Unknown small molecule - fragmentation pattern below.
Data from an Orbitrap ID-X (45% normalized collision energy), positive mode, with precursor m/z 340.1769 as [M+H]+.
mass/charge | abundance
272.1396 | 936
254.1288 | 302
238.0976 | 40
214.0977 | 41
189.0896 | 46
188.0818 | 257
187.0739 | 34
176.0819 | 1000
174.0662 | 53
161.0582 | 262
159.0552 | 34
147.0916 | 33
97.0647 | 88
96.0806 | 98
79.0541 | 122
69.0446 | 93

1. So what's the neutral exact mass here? 339.1695
2. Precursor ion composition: C18H22N5O2+
3. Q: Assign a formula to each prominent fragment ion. 272.1396 C15H18N3O2+; 254.1288 C15H16N3O+; 188.0818 C10H10N3O+; 176.0819 C9H10N3O+; 161.0582 C8H7N3O+; 96.0806 C6H10N+; 79.0541 C6H7+; 69.0446 C3H5N2+
4. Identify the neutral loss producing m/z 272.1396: C3H4N2
5. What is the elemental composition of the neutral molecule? C18H21N5O2
6. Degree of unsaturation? 11
7. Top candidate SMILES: n1cnc2c(OC)cccc2c1NC1CC(Cn2ccnc2)CC1O
